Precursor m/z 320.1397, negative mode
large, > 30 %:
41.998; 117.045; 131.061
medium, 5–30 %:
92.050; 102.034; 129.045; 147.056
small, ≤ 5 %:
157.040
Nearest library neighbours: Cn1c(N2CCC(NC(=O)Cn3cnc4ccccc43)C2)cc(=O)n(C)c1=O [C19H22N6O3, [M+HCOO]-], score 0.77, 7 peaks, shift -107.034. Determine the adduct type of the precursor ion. [M-H]-. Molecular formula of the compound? C19H19N3O2. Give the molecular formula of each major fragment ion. 131.061 C8H7N2-; 129.045 C8H5N2-; 117.045 C7H5N2-; 102.034 C7H4N-; 41.998 CNO-. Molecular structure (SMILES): c1ccc2c(c1)CC(CNC(=O)Cn1cnc3ccccc31)OC2. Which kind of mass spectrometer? Orbitrap ID-X. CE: NCE 60.
